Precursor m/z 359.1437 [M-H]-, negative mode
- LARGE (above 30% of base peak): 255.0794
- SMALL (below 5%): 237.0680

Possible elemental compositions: C19H24N2O3S (+0.6 ppm), C14H25ClN6OS (+3.0 ppm), C9H25FN8O2S2 (-4.5 ppm), C14H22ClFN6O2 (+9.2 ppm); 84 CHNOPSFCl formulas within 10 ppm
Empirical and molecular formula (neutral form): C19H24N2O3S
Exercise: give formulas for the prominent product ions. 255.0794 C11H15N2O3S-
What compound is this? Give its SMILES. O=S(=O)(CCc1ccccc1)NCc1ccc(OC2CCCC2)nc1
Instrument: Bruker timsTOF Pro 2
Energy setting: 20 eV
Collision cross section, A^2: 202.5
